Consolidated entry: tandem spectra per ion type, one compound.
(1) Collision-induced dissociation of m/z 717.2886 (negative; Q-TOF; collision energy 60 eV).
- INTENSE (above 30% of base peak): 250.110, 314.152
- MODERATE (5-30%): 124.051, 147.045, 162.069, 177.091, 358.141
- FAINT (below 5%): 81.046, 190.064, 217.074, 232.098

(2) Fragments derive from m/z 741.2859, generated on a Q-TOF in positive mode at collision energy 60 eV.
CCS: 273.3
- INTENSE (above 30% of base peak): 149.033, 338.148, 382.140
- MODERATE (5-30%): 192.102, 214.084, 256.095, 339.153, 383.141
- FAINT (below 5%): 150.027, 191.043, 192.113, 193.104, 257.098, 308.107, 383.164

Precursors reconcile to 359.1479 from 717.2886 as [2M-H]-, 359.1483 from 741.2859 as [2M+Na]+.
FORMULA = C18H21N3O5
FRAGMENTS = from the [2M+Na]+ precursor, 338.148 C17H21N3NaO3+, 256.095 C13H15NNaO3+, 214.084 C11H13NNaO2+, 192.102 C11H14NO2+
SMILES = O=C(Cn1cccn1)N1CCc2cc(OC)c(OC)cc2C1CC(=O)O
